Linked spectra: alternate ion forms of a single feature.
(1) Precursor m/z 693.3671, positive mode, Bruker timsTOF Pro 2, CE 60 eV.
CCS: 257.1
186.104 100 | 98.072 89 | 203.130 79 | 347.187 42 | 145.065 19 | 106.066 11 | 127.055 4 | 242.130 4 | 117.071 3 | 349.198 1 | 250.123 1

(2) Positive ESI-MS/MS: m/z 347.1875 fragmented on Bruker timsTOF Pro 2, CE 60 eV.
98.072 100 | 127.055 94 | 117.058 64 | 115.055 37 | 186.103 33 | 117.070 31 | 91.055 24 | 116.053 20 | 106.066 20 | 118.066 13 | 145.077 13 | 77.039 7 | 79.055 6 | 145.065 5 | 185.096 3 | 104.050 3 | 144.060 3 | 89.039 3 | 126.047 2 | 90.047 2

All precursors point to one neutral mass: 346.1799 from 693.3671 as [2M+H]+, 346.1802 from 347.1875 as [M+H]+.
Predicted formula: C21H22N4O
Which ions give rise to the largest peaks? from the [M+H]+ precursor, 186.103 C11H12N3+; 127.055 C10H7+; 117.058 C8H7N+; 115.055 C9H7+; 98.072 C4H8N3+
Structure, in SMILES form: Cc1nnc(C(NC(=O)C2CC2c2ccccc2)c2ccccc2)n1C
